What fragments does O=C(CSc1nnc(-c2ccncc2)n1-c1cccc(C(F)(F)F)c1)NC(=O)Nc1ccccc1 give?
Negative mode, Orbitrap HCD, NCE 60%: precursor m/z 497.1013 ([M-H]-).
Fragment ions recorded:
MINOR (0-5%) at m/z 72.975; 87.985; 111.997; 176.015; 304.079.
INTERMEDIATE (5-30%) at m/z 41.998; 58.029; 103.029; 114.996; 160.062; 170.046; 289.069; 321.040.
DOMINANT (30-100%) at m/z 57.975; 145.026; 185.032.
